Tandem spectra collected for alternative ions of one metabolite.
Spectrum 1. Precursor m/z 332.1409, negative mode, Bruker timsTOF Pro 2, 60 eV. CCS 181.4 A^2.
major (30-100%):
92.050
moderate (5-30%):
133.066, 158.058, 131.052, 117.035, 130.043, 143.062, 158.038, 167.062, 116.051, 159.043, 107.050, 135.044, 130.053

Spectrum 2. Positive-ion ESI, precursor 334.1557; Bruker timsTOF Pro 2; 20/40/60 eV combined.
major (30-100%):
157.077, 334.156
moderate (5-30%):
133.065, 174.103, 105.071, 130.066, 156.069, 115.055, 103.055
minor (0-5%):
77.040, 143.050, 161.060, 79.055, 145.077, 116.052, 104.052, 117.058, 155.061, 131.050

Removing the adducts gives 333.1482 from 332.1409 as [M-H]-, 333.1484 from 334.1557 as [M+H]+.
1. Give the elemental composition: C20H19N3O2
2. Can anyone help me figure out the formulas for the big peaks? from the [M+H]+ precursor, 174.103 C10H12N3+; 157.077 C10H9N2+; 133.065 C9H9O+; 130.066 C9H8N+; 105.071 C8H9+
3. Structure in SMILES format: n1(-c2ccccc2)ccnc1CNC(=O)C1CC1c1cccc(O)c1
